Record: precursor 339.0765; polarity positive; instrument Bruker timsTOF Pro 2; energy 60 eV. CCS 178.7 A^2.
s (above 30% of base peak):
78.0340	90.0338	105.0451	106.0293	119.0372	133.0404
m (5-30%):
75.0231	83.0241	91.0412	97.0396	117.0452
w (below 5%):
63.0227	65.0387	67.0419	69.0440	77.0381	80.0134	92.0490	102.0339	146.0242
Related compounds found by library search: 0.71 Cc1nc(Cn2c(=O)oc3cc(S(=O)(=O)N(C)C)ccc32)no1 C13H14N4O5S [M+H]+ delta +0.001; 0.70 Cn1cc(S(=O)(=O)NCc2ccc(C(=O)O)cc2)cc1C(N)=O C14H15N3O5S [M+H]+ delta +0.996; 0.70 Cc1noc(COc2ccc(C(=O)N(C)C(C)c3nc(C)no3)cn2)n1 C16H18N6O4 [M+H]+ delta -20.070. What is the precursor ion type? [M+H]+. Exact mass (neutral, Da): 338.0685. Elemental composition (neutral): C13H14N4O5S. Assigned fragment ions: 106.0293 C6H4NO+, 97.0396 C4H5N2O+, 90.0338 C6H4N+, 83.0241 C3H3N2O+, 80.0134 C4H2NO+. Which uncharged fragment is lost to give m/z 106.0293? C7H11N3O4S. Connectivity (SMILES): Cc1noc(Cn2c(=O)oc3cc(S(=O)(=O)N(C)C)ccc32)n1.
